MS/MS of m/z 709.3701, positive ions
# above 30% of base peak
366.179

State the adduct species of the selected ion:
[2M+Na]+
Molecular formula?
C19H25N3O3
Instrument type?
Bruker timsTOF Pro 2
Collision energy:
stepped 20/40/60 eV
CCS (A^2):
258.6
